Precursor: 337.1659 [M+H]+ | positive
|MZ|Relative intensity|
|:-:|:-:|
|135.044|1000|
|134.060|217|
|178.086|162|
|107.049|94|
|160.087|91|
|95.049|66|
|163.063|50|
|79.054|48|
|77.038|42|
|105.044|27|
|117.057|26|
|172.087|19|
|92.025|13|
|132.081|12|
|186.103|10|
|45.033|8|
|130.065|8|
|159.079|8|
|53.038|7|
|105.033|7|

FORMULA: C19H20N4O2
PRECURSOR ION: C19H21N4O2+
DIAGNOSTIC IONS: 135.044 = methylenedioxybenzyl or methoxybenzoyl; 77.038 = phenyl
SMILES: c1ncccc1-c1cc(C)n(CCNC(=O)c2ccccc2OC)n1
INSTRUMENT: Orbitrap ID-X
COLLISION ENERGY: 60% (normalized)
